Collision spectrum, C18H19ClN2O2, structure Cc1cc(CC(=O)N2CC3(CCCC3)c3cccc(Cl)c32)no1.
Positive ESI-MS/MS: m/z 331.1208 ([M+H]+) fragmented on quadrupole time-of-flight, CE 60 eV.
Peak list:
     mass    I(rel)     label
=============================
  77.0393         3     C6H5+
  96.0450        15   C5H6NO+
 104.0499         4    C7H6N+
 113.0160         4   C6H6Cl+
 117.0580         2    C8H7N+
 130.0656         3    C9H8N+
 131.0736         7    C9H9N+
 140.0265       100  C7H7ClN+
 152.0264         3  C8H7ClN+
 163.0188        10
 164.0262         5  C9H7ClN+
 166.0421         2  C9H9ClN+
